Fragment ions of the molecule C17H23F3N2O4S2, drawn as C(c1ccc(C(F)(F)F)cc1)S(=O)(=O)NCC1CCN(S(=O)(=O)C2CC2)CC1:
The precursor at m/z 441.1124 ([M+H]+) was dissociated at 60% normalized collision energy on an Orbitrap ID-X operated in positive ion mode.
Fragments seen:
peak_mz I
69.0696 0.03
96.0805 0.14
98.0961 0.03
109.0446 0.09
138.1275 0.16
159.0416 1.00
202.0894 0.05
